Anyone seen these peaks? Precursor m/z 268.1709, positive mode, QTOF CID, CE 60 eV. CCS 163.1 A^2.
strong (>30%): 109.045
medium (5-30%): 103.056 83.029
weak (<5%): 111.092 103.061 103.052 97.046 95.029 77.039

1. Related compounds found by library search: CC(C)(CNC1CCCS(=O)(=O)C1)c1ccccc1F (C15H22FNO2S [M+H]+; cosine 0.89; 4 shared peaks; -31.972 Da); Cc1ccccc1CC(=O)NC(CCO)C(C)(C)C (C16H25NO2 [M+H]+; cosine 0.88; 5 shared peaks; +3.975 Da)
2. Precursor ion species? [M+H]+
3. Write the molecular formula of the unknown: C15H22FNO2
4. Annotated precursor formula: C15H23FNO2+
5. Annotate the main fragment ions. 109.045 C7H6F+, 103.052 C8H7+, 95.029 C6H4F+, 77.039 C6H5+
6. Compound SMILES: COCC(=O)NC(CC(C)(C)C)c1ccc(F)cc1
